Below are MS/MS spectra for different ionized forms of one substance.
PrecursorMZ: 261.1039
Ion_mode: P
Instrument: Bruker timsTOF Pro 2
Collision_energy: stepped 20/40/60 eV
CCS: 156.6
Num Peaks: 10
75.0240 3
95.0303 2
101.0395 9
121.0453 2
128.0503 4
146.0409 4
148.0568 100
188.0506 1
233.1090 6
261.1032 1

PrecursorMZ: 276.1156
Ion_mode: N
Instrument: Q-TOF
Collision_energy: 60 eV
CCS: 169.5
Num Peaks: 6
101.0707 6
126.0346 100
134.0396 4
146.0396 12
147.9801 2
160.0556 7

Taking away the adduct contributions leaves 277.1232 from 261.1039 as [M+H-NH3]+; 277.1229 from 276.1156 as [M-H]-.
Question: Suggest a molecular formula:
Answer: C14H16FN3O2
Question: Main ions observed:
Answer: from the [M-H]- precursor, 160.0556 C10H7FN-; 146.0396 C9H5FN-; 134.0396 C8H5FN-; 126.0346 C9H4N-; 101.0707 C4H9N2O-
Question: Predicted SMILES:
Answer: CCN(CC(N)=O)C(=O)Cc1c[nH]c2ccc(F)cc12
Question: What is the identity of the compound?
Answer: 2-[N-ethyl-2-(5-fluoro-1H-indol-3-yl)acetamido]acetamide
